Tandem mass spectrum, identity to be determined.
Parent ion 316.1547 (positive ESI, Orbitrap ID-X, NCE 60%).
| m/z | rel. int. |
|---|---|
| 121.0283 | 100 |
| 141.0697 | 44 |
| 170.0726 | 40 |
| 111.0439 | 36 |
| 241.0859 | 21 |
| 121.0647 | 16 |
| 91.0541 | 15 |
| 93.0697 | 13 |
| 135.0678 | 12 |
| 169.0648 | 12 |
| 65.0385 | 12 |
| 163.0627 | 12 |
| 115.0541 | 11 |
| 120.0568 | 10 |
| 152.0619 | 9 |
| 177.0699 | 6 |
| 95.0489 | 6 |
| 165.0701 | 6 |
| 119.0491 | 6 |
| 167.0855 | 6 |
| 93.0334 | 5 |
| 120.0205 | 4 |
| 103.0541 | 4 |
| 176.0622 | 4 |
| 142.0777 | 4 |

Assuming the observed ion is [M+H]+, M is 316.1547 - 1.0073 = 315.1474 Da.
5 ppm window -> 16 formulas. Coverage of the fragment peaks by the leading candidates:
C11H21N7O2S -1.0 ppm, 70%
C18H21NO4 +1.2 ppm, 98%
C13H22ClN5O2 +3.9 ppm, 66%
C12H22N5O3P +4.4 ppm, 84%
Top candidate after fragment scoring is C18H21NO4 at +1.2 ppm with RDBE 9.
Reading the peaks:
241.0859 C15H13O3+, loss of C3H9NO
121.0647 C8H9O+, loss of C10H13NO3
121.0283 C7H5O2+, loss of C11H17NO2
93.0697 C7H9+, loss of C11H13NO4
91.0541 C7H7+, loss of C11H15NO4
What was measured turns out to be c1cc(OCCOc2ccccc2)cc(C(=O)NCCOC)c1, i.e. C18H21NO4.
